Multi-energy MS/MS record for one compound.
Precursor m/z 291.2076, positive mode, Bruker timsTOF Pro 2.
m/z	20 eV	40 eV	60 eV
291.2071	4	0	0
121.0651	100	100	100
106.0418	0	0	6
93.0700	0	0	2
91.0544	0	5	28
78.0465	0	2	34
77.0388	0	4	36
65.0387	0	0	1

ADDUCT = [M+H]+
FORMULA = C17H26N2O2
SMILES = C(CC(=O)NC1CCCCC1)NCc1ccc(OC)cc1
